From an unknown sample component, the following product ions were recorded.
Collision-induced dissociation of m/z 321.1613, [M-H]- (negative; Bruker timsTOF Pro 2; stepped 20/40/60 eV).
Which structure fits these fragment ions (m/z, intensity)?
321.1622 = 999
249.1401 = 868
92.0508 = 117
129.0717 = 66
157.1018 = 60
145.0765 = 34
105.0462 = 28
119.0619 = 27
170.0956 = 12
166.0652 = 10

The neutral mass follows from [M-H]- as 321.1613 + 1.0073 = 322.1686 Da.
Of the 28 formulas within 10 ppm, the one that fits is C20H22N2O2 (+1.4 ppm, RDBE 11).
So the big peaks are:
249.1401 C17H17N2-, loss of C3H4O2
157.1018 C12H13-, loss of C8H8N2O2
145.0765 C9H9N2-, loss of C11H12O2
129.0717 C10H9-, loss of C10H12N2O2
92.0508 C6H6N-, loss of C14H15NO2
Structural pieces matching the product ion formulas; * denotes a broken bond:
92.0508 *Cc1ncccc1*
Match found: C20H22N2O2 / O=C(O)c1cccnc1CN1CC(c2ccccc2)C2(CCC2)C1
